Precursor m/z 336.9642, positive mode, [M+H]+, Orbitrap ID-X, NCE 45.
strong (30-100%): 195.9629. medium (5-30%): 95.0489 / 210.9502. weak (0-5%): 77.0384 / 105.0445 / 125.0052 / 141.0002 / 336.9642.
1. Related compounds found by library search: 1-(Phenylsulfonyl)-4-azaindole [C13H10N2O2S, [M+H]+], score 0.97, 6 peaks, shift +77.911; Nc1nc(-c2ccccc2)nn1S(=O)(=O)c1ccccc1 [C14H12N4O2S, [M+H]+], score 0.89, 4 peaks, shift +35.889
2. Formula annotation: C13H9BrN2O2S
3. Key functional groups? benzene ring, pyridine, aryl bromide
4. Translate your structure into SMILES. O=S(=O)(c1ccccc1)n1ccc2cc(Br)cnc21
